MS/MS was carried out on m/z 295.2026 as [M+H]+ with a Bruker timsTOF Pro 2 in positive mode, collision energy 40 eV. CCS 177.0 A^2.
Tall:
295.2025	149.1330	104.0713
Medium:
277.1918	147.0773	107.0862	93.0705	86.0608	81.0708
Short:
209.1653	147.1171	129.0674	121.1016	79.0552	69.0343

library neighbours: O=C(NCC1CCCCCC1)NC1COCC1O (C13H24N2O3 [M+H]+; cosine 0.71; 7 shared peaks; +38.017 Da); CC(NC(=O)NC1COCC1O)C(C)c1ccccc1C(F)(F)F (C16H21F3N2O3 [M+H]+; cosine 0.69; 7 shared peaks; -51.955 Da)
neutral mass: 294.1943
candidate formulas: C16H26N2O3 (+3.3 ppm), C11H27ClN6O (+6.2 ppm), C13H30N2O3S (-8.1 ppm), C11H24F2N6O (-9.0 ppm); 14 CHNOPSFCl formulas within 10 ppm
formula: C16H26N2O3
groups: alcohol; urea
smiles: O=C(NCC1C2CC3CC(C2)CC1C3)NC1COCC1O
